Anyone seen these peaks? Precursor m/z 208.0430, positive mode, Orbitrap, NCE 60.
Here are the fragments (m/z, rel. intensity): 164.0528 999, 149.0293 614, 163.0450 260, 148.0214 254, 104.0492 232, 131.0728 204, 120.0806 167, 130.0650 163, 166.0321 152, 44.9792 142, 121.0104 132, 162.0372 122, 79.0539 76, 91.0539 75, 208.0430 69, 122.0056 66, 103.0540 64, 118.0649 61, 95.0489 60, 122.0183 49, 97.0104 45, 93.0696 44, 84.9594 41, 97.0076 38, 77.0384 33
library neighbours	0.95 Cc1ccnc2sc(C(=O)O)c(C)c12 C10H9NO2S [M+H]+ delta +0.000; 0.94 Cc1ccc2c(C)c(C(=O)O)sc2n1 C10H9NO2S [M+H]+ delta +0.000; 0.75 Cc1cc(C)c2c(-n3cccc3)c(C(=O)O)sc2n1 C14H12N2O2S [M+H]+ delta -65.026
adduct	[M+H]+
candidate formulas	C8H3F2N5 (+0.3 ppm), C4H8F3NO5 (+1.3 ppm), C10H9NO2S (+1.6 ppm), C7H10FNO3S (-4.0 ppm)
formula	C10H9NO2S
groups	carboxylic acid; pyridine; thiophene
smiles	c12cc(C(=O)O)sc1nc(C)cc2C
